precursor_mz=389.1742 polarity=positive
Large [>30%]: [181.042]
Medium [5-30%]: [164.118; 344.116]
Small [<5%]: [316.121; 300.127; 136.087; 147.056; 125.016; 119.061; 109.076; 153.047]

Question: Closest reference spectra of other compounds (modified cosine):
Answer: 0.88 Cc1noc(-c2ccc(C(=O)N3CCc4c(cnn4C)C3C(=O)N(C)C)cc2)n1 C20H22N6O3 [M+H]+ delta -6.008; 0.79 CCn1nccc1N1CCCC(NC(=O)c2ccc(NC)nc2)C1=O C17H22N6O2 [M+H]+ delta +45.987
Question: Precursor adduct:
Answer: [M+H]+
Question: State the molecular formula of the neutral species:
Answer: C20H25ClN4O2
Question: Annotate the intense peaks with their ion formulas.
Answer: 344.116 C18H19ClN3O2+, 181.042 C10H10ClO+, 164.118 C9H14N3+
Question: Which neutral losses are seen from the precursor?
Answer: C2H7N (dimethylamine or ethylamine) to 344.116
Question: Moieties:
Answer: amide, benzene ring, pyrazole, aryl chloride
Question: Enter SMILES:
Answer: CC(C)c1ccc(C(=O)N2CCc3c(cnn3C)C2C(=O)N(C)C)cc1Cl
Question: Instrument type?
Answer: Bruker timsTOF Pro 2
Question: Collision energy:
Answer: 40 eV
Question: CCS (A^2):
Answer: 204.1
